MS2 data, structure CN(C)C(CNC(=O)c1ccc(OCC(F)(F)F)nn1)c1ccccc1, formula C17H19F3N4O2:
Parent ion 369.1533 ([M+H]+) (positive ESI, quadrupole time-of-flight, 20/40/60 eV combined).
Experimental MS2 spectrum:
intense	324.097
moderate	91.055 103.055 177.028 205.023 306.086 369.154
Ion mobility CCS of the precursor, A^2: 189.4
